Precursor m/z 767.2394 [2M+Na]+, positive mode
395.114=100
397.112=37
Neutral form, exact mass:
372.1241
Composition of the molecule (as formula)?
C20H21ClN2O3
Instrument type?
Bruker timsTOF Pro 2
Which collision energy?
60 eV
Collision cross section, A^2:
258.9
